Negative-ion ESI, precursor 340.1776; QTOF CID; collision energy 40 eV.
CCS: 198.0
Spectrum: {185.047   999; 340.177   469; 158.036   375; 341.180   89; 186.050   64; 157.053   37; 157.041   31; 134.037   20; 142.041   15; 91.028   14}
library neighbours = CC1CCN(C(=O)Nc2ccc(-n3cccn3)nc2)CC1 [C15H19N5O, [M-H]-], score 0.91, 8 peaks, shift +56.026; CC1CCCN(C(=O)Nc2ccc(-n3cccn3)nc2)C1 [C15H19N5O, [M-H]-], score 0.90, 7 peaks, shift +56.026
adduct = [M-H]-
formula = C18H23N5O2
fragments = 185.047 C9H5N4O-; 157.053 C8H5N4-; 157.041 C9H5N2O-
smiles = O=C(Nc1ccc(-n2cccn2)nc1)N1CCCC2(CCOCC2)C1
